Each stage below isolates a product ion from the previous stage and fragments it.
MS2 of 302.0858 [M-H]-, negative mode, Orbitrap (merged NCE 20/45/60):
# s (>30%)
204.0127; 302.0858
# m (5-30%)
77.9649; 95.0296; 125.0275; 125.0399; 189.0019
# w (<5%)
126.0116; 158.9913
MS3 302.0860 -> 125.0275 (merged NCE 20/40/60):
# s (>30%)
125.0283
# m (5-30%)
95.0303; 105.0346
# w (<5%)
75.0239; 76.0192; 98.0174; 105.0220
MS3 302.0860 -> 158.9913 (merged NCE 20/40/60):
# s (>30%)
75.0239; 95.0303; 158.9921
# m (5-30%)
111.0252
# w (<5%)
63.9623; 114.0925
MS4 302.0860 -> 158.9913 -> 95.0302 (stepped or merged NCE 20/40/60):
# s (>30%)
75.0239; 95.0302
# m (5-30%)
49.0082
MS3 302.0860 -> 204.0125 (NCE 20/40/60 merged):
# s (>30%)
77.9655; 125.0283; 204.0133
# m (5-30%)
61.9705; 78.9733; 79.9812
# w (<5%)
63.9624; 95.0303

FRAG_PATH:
C13H17FNO4S- -(C3H11FO2)-> C10H6NO2S-
- Top-ranked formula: C13H18FNO4S
- Structure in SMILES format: COc1ccc(F)cc1S(=O)(=O)NCC1(O)CCCC1
